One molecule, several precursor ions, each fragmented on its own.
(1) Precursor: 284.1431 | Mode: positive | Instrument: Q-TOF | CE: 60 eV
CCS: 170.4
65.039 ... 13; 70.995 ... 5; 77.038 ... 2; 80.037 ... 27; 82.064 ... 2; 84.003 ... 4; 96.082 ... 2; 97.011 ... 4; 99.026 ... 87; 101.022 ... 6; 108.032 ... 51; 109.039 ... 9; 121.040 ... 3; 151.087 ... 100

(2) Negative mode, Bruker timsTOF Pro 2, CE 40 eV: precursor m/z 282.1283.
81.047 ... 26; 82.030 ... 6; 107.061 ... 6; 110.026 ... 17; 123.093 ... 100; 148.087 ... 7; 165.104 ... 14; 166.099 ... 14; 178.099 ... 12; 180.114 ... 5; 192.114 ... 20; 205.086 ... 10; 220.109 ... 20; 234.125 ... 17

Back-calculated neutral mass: 283.1358 from 284.1431 as [M+H]+, 283.1356 from 282.1283 as [M-H]-.
Which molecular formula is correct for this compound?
C13H21N3O2S
Formula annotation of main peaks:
from the [M-H]- precursor, 234.125 C12H16N3O2-, 220.109 C11H14N3O2-, 192.114 C10H14N3O-, 123.093 C7H11N2-, 81.047 C4H5N2-
Candidate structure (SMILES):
CC(C)Cc1cc(C(=O)NCC2(O)CCSC2)[nH]n1
